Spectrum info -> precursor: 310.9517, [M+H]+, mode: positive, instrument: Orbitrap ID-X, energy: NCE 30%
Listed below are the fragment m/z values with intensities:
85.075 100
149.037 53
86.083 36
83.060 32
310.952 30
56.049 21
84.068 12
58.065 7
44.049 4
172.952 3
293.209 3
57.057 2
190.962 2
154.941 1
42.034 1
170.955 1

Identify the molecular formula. C8H11BrN2O2S2
Elucidated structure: C1CNCCN1S(=O)(=O)c1ccc(Br)s1
